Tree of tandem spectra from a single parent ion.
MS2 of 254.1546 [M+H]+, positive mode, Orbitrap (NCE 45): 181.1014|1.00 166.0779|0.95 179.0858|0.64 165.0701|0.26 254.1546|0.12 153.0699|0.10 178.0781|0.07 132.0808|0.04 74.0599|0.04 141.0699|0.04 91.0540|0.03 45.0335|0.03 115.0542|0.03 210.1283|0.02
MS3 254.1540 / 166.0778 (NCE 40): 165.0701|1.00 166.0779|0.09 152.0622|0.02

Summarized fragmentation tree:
C17H20NO+, minus C4H10NO gives C13H10+
{"formula": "C17H19NO", "class": "Amines", "smiles": "CN1CCOC(c2ccccc2)c2ccccc2C1", "name": "Nefopam"}
